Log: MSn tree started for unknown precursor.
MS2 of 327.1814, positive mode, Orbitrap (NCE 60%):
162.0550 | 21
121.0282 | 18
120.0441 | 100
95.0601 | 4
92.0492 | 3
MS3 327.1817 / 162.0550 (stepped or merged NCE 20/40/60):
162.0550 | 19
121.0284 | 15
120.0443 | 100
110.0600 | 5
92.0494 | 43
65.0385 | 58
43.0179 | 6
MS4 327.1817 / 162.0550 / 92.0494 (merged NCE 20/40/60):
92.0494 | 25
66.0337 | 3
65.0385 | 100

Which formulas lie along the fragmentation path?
C18H23N4O2+, minus C9H15N3 gives C9H8NO2+, minus C3H2O2 gives C6H6N+
ADDUCT: [M+H]+
FORMULA: C18H22N4O2
SMILES: c1(NC(C)=O)ccc(C(=O)N2CCCC(c3cnn(C)c3)C2)cc1
